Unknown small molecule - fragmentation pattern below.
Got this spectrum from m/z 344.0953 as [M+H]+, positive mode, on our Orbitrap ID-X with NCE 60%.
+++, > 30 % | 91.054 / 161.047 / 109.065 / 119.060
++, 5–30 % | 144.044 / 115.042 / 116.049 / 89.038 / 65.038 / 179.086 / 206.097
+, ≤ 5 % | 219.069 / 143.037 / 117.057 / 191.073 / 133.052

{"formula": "C18H17NO4S", "smiles": "CCOC(=O)c1cc2ccccc2n1S(=O)(=O)c1ccc(C)cc1", "name": "NOD-IN-1"}
